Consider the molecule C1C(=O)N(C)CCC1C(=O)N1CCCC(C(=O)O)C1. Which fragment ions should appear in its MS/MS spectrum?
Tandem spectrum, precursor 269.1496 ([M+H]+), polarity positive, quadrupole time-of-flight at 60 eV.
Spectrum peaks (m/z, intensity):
82.029 <4> C4H4NO+ / 82.065 <12> C5H8N+ / 84.081 <100> C5H10N+ / 94.065 <30> C6H8N+ / 96.042 <4> / 110.060 <7> C6H8NO+ / 112.076 <59> C6H10NO+
Ion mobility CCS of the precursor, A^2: 156.9
